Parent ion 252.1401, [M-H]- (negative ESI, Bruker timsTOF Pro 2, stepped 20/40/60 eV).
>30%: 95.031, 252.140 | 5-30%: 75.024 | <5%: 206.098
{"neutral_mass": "253.1478", "formula": "C14H20FNO2", "fragments": "206.098 C12H13FNO-; 95.031 C6H4F-; 75.024 C6H3-", "smiles": "CC(C)CN(CCC(=O)O)Cc1ccccc1F"}
